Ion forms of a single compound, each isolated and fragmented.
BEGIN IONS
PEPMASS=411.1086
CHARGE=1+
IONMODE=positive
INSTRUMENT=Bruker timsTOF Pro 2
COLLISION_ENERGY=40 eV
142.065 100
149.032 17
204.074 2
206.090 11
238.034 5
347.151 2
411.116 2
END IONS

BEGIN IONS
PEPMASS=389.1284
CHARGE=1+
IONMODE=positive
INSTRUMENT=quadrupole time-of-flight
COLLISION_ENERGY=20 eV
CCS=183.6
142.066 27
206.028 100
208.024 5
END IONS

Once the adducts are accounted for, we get 388.1194 from 411.1086 as [M+Na]+; 388.1211 from 389.1284 as [M+H]+.
Formula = C18H20N4O4S
Fragments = from the [M+H]+ precursor, 206.028 C10H8NO2S+, 142.066 C10H8N+
Smiles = CCc1nnc(C2CN(S(=O)(=O)Cc3cccc4cccnc34)CCO2)o1
